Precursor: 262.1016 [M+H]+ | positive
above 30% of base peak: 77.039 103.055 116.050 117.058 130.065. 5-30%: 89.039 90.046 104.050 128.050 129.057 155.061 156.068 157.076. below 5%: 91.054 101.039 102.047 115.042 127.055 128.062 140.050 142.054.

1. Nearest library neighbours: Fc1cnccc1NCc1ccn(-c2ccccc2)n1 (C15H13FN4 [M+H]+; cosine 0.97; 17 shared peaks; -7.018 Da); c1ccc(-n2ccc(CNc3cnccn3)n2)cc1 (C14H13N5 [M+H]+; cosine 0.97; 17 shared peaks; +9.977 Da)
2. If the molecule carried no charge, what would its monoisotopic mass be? 261.0936
3. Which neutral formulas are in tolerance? C13H15N3OS (+2.8 ppm), C10H13F2N3O3 (+7.0 ppm), C15H13F2NO (-8.4 ppm); 23 CHNOPSFCl formulas within 10 ppm
4. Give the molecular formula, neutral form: C13H15N3OS
5. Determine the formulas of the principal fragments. 157.076 C10H9N2+, 128.050 C9H6N+, 77.039 C6H5+
6. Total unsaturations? 8
7. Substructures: amide, thioether, benzene ring, pyrazole
8. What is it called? 2-{[(1-phenyl-1H-pyrazol-3-yl)methyl]sulfanyl}propanamide
9. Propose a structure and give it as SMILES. CC(SCc1ccn(-c2ccccc2)n1)C(N)=O
10. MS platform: Bruker timsTOF Pro 2
11. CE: 60 eV
12. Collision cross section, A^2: 156.3
